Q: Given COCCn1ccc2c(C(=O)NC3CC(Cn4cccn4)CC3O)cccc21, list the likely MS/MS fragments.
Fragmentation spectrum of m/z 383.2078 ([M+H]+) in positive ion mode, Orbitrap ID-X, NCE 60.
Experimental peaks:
69.0444/0.737 C3H5N2+
77.0381/0.044 C6H5+
79.0538/0.848 C6H7+
95.0487/0.108 C6H7O+
116.0491/0.075 C8H6N+
117.0695/0.023
129.0569/0.918 C9H7N+
130.0649/0.029 C9H8N+
131.0724/0.031 C9H9N+
134.0595/0.062 C8H8NO+
142.0648/0.026 C10H8N+
143.0726/0.039 C10H9N+
144.0804/0.183 C10H10N+
159.0673/0.057
160.0752/0.077 C10H10NO+
161.0468/0.065
174.0911/0.280 C11H12NO+
192.1016/0.349
202.0862/1.000 C12H12NO2+
